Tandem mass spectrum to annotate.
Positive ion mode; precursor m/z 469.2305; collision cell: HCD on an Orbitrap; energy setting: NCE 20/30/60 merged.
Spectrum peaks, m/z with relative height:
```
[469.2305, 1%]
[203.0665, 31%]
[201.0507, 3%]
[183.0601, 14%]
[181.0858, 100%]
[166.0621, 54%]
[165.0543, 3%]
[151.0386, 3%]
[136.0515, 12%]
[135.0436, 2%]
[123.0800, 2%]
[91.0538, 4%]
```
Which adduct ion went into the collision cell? [M+H]+
Molecular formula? C27H30F2N2O3
Proper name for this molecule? lomerizine
Inferred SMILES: c1(C(c2ccc(F)cc2)N2CCN(Cc3ccc(OC)c(OC)c3OC)CC2)ccc(F)cc1
